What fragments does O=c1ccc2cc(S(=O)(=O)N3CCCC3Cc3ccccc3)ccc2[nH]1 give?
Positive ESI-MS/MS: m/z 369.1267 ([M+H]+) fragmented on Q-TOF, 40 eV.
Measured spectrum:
369.1276 (int. 15) "C20H21N2O3S+"
210.0227 (int. 8) "C9H8NO3S+"
208.0069 (int. 18) "C9H6NO3S+"
162.0556 (int. 63)
161.0476 (int. 12)
160.1127 (int. 100) "C11H14N+"
160.0399 (int. 11)
145.0527 (int. 85) "C9H7NO+"
144.0450 (int. 23) "C9H6NO+"
128.0501 (int. 30) "C9H6N+"
127.0423 (int. 7)
117.0704 (int. 17) "C9H9+"
Collision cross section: 185.0
